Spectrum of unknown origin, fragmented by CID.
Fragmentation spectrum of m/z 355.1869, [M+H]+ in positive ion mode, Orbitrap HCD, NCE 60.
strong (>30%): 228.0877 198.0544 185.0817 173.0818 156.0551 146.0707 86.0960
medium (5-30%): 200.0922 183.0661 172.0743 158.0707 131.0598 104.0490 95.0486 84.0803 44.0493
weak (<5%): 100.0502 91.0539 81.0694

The [M+H]+ assignment implies a neutral mass of 355.1869 - 1.0073 = 354.1796 Da.
For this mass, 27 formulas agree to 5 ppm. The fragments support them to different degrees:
C13H23ClN10 +0.2 ppm, 64%
C18H22N6O2 -2.3 ppm, 99%
C16H21F3N6 +4.6 ppm, 78%
Best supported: C18H22N6O2, mass error -2.3 ppm, RDBE 11.
Peak-by-peak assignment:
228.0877 C11H10N5O+, loss of C7H13NO
158.0707 C9H8N3+, loss of C9H15N3O2
156.0551 C9H6N3+, loss of C9H17N3O2
146.0707 C8H8N3+, loss of C10H15N3O2
131.0598 C8H7N2+, loss of C10H16N4O2
86.0960 C5H12N+, loss of C13H11N5O2
44.0493 C2H6N+, loss of C16H17N5O2
Bond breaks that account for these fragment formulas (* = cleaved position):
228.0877 *c1nc(Cc2nncn2-c2ccccc2)no1
158.0707 *Cc1nncn1-c1ccccc1
156.0551 *Cc1nncn1-c1ccccc1
146.0707 *c1nncn1-c1ccccc1
So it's CC(=O)NC(CC(C)C)c1nc(Cc2nncn2-c2ccccc2)no1, which fits C18H22N6O2.
